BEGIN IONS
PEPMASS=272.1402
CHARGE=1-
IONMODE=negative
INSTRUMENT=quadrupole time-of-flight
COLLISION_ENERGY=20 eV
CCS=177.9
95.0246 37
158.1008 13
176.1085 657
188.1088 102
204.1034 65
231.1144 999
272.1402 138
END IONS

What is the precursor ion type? [M-H]-. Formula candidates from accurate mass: C15H19N3O2 (-0.9 ppm), C10H20ClN7 (+2.2 ppm), C7H20FN5O5 (+9.6 ppm); 15 CHNOPSFCl formulas within 10 ppm. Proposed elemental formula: C15H19N3O2. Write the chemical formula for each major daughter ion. 188.1088 C12H14NO-; 176.1085 C11H14NO-; 95.0246 C4H3N2O-. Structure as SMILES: Cc1noc(CNC(=O)c2ccc(C(C)(C)C)cc2)n1.
